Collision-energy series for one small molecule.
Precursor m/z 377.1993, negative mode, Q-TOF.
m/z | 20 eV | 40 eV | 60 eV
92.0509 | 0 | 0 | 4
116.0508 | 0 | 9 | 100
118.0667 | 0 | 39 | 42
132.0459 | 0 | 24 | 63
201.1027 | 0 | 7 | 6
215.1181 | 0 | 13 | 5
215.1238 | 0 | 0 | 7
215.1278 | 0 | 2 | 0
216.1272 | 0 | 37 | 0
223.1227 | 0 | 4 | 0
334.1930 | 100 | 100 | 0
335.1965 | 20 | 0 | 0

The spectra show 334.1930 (C21H24N3O-) as the strongest signal at low energy, with 116.0508 (C8H6N-) taking its place at high energy.
adduct	[M-H]-
fragments	334.1930 C21H24N3O-, 216.1272 C13H16N2O-, 215.1181 C13H15N2O-, 132.0459 C8H6NO-, 118.0667 C8H8N-, 116.0508 C8H6N-
formula	C22H26N4O2
smiles	NC(=O)N1CCC(C(=O)Nc2ccccc2CN2CCc3ccccc32)CC1
